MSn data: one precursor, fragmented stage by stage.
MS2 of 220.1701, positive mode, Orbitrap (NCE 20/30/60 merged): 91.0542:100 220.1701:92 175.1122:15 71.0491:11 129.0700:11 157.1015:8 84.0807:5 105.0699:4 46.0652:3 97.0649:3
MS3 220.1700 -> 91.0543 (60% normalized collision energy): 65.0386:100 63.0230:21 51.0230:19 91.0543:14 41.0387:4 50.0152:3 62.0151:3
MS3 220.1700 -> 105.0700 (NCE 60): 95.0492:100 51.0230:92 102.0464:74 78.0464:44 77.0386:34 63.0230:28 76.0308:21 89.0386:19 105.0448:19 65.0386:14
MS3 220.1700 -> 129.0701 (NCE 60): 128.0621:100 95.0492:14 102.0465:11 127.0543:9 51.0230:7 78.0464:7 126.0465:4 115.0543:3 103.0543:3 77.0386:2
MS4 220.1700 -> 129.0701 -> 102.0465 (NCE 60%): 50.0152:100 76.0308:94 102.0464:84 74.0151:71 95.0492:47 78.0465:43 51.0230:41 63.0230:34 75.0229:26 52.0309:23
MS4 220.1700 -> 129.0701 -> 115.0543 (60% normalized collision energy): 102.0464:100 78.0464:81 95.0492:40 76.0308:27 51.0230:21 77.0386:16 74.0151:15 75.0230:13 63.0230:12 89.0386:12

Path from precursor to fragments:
C14H22NO+ -(C7H15NO)-> C7H7+
C14H22NO+ -(C6H13NO)-> C8H9+
C14H22NO+ -(C4H13NO)-> C10H9+ -(C2H3)-> C8H6+
C14H22NO+ -(C4H13NO)-> C10H9+ -(CH2)-> C9H7+
Precursor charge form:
[M+H]+
What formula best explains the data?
C14H21NO
Report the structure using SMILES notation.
CCNC(Cc1ccccc1)C1CCCO1
What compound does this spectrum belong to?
Zylofuramine
